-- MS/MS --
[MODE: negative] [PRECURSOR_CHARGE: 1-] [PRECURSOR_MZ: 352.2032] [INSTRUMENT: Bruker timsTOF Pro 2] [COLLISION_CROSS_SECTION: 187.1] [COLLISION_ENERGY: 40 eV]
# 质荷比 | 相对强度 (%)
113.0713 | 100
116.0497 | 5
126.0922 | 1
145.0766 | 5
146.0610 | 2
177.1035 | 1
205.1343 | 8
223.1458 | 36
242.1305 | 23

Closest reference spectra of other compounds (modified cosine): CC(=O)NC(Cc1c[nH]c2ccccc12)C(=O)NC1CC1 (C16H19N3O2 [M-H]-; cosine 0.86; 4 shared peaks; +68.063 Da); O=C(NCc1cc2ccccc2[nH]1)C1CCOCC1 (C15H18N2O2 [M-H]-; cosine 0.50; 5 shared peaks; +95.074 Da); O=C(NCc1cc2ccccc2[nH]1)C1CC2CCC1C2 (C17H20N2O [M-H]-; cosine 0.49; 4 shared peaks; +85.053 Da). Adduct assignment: [M-H]-. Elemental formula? C21H27N3O2. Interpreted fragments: 242.1305 C14H16N3O-; 223.1458 C12H19N2O2-; 113.0713 C5H9N2O-. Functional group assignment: amide, benzene ring, indole, pyrrolidine. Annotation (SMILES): O=C(NCc1cc2ccccc2[nH]1)C1CCCN1C(=O)C1CCCCC1.
